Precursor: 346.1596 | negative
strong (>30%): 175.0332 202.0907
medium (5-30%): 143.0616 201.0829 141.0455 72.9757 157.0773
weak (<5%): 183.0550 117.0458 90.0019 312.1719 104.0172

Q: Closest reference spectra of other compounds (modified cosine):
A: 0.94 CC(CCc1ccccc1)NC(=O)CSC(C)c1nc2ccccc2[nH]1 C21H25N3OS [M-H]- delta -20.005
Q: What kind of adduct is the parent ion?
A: [M-H]-
Q: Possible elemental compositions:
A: C18H25N3O2S (+0.4 ppm), C15H23F6NO (-4.3 ppm), C9H24F2N7O3P (+6.5 ppm), C16H24F3N3S (+7.4 ppm); 49 CHNOPSFCl formulas within 10 ppm
Q: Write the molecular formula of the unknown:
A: C18H25N3O2S
Q: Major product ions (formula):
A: 202.0907 C9H16NO2S-; 201.0829 C9H15NO2S-; 175.0332 C9H7N2S-; 143.0616 C9H7N2-; 72.9757 C2HOS-
Q: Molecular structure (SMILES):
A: C1CCCC(O)(CNC(=O)CSC(C)c2nc3ccccc3[nH]2)C1
Q: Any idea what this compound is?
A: 2-{[1-(1H-1,3-benzodiazol-2-yl)ethyl]sulfanyl}-N-[(1-hydroxycyclohexyl)methyl]acetamide
Q: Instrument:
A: Bruker timsTOF Pro 2
Q: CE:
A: 40 eV
Q: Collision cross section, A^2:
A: 183.5
